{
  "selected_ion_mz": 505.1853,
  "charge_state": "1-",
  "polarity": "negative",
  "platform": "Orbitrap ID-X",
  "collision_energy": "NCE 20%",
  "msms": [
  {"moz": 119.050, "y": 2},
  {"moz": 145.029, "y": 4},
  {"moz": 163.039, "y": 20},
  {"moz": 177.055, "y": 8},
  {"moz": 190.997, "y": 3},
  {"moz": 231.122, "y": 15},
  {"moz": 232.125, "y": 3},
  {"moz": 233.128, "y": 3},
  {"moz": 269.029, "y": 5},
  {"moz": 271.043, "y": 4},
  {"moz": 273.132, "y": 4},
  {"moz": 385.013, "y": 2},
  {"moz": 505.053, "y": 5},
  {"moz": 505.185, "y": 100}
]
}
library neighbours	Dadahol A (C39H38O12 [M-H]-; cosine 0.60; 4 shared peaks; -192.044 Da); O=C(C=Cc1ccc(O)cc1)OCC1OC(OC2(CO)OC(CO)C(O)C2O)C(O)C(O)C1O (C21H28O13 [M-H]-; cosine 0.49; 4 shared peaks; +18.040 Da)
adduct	[M-H]-
formula	C29H30O8
precursor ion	C29H29O8-
class	Tetrahydrofuran lignans
np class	Shikimates and Phenylpropanoids; Lignans
smiles	COc1cc(CC2COC(c3ccc(O)c(OC)c3)C2COC(=O)C=Cc2ccc(O)cc2)ccc1O
name	Lariciresinol p-coumarate
